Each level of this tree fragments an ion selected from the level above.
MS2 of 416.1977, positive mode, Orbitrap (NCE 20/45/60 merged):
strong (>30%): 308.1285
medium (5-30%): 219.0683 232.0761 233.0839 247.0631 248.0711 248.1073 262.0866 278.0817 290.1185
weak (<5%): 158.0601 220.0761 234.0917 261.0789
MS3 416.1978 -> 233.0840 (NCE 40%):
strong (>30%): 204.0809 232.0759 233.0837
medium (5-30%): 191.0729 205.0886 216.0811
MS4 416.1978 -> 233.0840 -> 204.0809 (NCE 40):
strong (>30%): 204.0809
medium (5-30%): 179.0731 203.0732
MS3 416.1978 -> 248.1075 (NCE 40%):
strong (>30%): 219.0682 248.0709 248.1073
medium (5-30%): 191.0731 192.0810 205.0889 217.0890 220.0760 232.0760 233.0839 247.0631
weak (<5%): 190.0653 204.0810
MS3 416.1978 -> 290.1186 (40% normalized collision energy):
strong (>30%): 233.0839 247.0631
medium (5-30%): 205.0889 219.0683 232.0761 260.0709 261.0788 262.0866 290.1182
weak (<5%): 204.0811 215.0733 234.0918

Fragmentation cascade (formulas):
C25H26N3O3+ -(C9H15N2O2)-> C16H11NO+ -(CHO)-> C15H10N+
C25H26N3O3+ -(C8H12N2O2)-> C17H14NO+
C25H26N3O3+ -(C6H10N2O)-> C19H16NO2+
1. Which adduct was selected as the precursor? [M+H]+
2. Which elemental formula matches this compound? C25H25N3O3
3. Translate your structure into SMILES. CCOc1cc(C(Nc2cc(C)ccn2)c2ccc3cccnc3c2O)ccc1OC
